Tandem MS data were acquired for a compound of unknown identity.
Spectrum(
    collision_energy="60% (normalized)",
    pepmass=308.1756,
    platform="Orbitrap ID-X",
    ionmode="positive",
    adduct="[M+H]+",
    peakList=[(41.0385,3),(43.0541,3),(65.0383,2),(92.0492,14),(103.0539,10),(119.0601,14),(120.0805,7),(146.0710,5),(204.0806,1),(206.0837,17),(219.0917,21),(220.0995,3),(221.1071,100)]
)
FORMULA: C19H21N3O
SMILES: CC(C)C(=O)NC(Cc1ccccc1)c1nc2ccccc2[nH]1
